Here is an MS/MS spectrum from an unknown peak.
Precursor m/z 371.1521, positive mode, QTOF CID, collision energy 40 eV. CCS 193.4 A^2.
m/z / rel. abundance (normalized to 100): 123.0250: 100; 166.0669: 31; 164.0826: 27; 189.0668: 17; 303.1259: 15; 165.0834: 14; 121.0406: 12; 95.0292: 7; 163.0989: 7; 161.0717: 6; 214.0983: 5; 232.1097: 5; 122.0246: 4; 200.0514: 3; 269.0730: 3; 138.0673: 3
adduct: [M+H]+
formula: C19H19FN4O3
groups: amide, benzene ring, pyridine, aryl fluoride
smiles: O=C(NCCNC(=O)c1ccccc1F)c1ccnc(NC(=O)C2CC2)c1
name: 2-cyclopropaneamido-N-{2-[(2-fluorophenyl)formamido]ethyl}pyridine-4-carboxamide
